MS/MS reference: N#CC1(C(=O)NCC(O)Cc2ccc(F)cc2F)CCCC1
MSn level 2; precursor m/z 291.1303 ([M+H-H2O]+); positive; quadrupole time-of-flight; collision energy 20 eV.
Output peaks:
Strong | 127.0362 [C7H5F2+] 151.0873 [C8H11N2O+] 153.0520 [C9H7F2+] 291.1301 [C16H17F2N2O+]
Medium | 94.0656 [C6H8N+] 122.0605 [C7H8NO+]
Weak | 108.0794 [C7H10N+] 177.1043 [C10H13N2O+]
